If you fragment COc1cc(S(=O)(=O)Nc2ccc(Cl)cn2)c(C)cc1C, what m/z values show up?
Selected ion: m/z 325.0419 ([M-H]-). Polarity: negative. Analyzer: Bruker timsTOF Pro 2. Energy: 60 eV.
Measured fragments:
```
> 91.056 0.32
> 107.049 0.03
> 119.051 0.52
> 127.007 0.36
> 135.046 1.00
```
CCS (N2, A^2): 173.0
